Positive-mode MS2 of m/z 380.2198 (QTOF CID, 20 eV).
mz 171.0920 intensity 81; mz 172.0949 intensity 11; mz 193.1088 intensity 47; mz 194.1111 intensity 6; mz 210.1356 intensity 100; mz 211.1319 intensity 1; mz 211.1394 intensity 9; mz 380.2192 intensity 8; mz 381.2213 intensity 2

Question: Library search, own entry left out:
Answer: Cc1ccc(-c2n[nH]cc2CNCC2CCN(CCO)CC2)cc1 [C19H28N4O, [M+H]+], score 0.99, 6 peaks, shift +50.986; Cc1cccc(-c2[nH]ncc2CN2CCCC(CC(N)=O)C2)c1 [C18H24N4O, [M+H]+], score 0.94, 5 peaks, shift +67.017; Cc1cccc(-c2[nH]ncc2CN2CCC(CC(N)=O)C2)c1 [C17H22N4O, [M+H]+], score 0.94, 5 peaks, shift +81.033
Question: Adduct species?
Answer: [M+H]+
Question: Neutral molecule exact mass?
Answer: 379.2121
Question: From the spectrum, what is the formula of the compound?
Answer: C20H25N7O
Question: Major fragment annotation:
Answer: 210.1356 C9H16N5O+; 193.1088 C9H13N4O+; 171.0920 C11H11N2+
Question: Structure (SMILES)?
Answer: CC(NC(=O)N1CCC(c2nncn2C)CC1)c1ccc(-n2cccn2)cc1
Question: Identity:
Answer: 4-(4-methyl-4H-1,2,4-triazol-3-yl)-N-{1-[4-(1H-pyrazol-1-yl)phenyl]ethyl}piperidine-1-carboxamide
